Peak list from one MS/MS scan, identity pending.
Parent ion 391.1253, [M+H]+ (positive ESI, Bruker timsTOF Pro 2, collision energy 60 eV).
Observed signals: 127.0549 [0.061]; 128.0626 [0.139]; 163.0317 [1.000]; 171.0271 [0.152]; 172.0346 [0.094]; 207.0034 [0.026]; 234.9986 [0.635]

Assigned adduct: [M+H]+. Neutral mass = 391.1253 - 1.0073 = 390.1180 Da.
Mass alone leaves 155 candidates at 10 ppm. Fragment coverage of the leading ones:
C14H18F3N6O2P -0.2 ppm, 100%
C18H22N4O2S2 -1.0 ppm, 100%
C16H16F2N8S -1.7 ppm, 100%
C10H15F5N8O3 -1.8 ppm, 100%
C20H23ClN2O2S +2.9 ppm, 100%
C20H23ClN2O2S or C18H22N4O2S2? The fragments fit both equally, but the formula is C20H23ClN2O2S (+2.9 ppm, RDBE 10).
Major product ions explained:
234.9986 C12H8ClOS+, loss of C8H16N2O
172.0346 C11H8S+, loss of C9H16ClN2O2
171.0271 C11H7S+, loss of C9H17ClN2O2
Cleavage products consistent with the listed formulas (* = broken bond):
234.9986 *C(=O)c1cc(C)c(-c2cccc(Cl)c2)s1
172.0346 *c1cccc(-c2sc(*)cc2C)c1
171.0271 *c1cccc(-c2sc(*)cc2C)c1
Correct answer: C1CC(N(C)C(C)=O)CCN1C(=O)c1cc(C)c(-c2cccc(Cl)c2)s1 with formula C20H23ClN2O2S
